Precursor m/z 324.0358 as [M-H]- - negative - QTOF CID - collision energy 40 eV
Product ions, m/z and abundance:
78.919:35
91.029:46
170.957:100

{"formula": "C13H16BrN3O2", "smiles": "CC1(C)OCC2CC21NC(=O)Nc1ccncc1Br"}
